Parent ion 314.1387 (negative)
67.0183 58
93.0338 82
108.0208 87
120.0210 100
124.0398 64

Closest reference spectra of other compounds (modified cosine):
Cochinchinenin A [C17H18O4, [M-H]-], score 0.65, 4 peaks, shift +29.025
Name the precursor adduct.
[M-H]-
Possible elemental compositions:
C13H22ClN5O2 (-0.7 ppm), C19H22FNS (+0.9 ppm), C18H21NO4 (-3.4 ppm), C10H23ClFN5O3 (-4.3 ppm); 17 CHNOPSFCl formulas within 5 ppm
Q: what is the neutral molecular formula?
C18H21NO4
Output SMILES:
CCOc1ccc(C(=O)NCC(O)(c2ccco2)C2CC2)cc1
Instrument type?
Orbitrap ID-X
CE:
60% (normalized)
